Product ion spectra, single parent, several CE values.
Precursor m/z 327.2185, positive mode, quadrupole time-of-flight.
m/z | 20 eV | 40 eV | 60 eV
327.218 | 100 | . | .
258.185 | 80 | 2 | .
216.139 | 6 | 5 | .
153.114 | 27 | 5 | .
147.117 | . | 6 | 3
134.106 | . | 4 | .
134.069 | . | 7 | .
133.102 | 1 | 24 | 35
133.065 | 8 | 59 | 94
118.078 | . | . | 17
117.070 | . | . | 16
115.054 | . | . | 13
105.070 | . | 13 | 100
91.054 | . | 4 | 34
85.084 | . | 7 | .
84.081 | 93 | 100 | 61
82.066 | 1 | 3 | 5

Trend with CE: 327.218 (C19H27N4O+) dominant early, 105.070 (C8H9+) dominant late.
Adduct	[M+H]+
Fragments	258.185 C17H24NO+, 153.114 C7H13N4+, 133.102 C10H13+, 133.065 C9H9O+, 118.078 C9H10+, 117.070 C9H9+, 115.054 C9H7+, 105.070 C8H9+
Formula	C19H26N4O
Smiles	CC(C)c1ccc(CCC(=O)N2CCC(n3ccnn3)CC2)cc1
Name	3-[4-(propan-2-yl)phenyl]-1-[4-(1H-1,2,3-triazol-1-yl)piperidin-1-yl]propan-1-one
